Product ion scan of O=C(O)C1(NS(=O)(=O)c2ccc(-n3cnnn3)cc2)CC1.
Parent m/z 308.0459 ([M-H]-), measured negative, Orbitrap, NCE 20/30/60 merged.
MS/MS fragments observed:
117.0455  1.00, 181.0077  0.44, 308.0463  0.38 C11H10N5O4S-, 209.0139  0.38 C7H5N4O2S-, 133.9918  0.19 C3H4NO3S-, 80.9649  0.16, 63.9621  0.12 O2S-, 116.0377  0.12, 98.0247  0.09 C4H4NO2-, 79.9569  0.09 O3S-, 132.0326  0.06, 153.9965  0.05 C6H4NO2S-, 161.9869  0.04 C4H4NO4S-, 133.0404  0.03, 41.0141  0.02, 119.0247  0.02
